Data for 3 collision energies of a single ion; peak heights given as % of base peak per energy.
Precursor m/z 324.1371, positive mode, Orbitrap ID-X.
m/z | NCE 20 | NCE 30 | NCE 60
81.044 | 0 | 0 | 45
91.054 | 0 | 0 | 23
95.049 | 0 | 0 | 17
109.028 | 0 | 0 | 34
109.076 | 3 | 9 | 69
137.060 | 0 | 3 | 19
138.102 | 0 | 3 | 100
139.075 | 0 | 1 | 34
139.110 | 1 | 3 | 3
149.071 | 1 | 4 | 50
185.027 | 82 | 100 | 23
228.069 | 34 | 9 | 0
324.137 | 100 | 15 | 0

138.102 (C7H12N3+) becomes the base peak at high energy, while 324.137 (C15H22N3O3S+) holds that role at low energy.
Q: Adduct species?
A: [M+H]+
Q: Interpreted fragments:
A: 228.069 C10H14NO3S+; 185.027 C8H9O3S+; 138.102 C7H12N3+; 109.076 C6H9N2+; 95.049 C6H7O+; 91.054 C7H7+; 81.044 C4H5N2+
Q: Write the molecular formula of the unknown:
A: C15H21N3O3S
Q: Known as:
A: 4-ethoxy-N-[(1-ethyl-1H-pyrazol-4-yl)methyl]-N-methylbenzenesulfonamide
Q: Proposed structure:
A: CCOc1ccc(S(=O)(=O)N(C)Cc2cnn(CC)c2)cc1
